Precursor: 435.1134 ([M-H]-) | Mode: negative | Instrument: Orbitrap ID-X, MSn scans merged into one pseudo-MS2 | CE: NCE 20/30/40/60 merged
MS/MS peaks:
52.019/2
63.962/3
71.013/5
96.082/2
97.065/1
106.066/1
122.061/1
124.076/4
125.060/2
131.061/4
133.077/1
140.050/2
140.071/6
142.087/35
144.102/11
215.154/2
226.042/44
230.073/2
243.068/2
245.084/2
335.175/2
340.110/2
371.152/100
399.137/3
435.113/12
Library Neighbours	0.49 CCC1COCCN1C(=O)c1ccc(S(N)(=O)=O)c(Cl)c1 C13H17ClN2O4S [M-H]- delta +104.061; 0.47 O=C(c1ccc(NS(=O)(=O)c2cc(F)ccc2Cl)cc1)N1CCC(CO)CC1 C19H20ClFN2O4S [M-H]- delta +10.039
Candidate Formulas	C19H27ClFO6P (-2.5 ppm), C23H16N8S (-2.7 ppm), C21H25ClN2O4S (-3.9 ppm); 133 CHNOPSFCl formulas within 5 ppm
Formula	C21H25ClN2O4S
Fragments	371.152 C21H24ClN2O2-; 226.042 C14H9ClN-; 144.102 C7H14NO2-; 142.087 C7H12NO2-; 71.013 C3H3O2-
Neutral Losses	O2S (sulfur dioxide) to 371.152
Class	Fatty Acyls / Fatty acids and conjugates
Name	Tianeptine
Smiles	c12ccccc1C(NCCCCCCC(=O)O)c1ccc(Cl)cc1S(=O)(=O)N2C
